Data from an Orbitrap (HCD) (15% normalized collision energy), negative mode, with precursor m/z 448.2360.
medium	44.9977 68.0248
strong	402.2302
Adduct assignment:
[M+HCOO]-
Monoisotopic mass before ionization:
403.2372
Which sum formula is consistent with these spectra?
C24H29N5O
What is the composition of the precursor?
C25H30N5O3-
Major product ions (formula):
402.2302 C24H28N5O-; 68.0248 C2H2N3-
Which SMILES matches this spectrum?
C1CC(C)CCN1C(CNC(=O)c1ccccc1Cn1cncn1)c1ccccc1
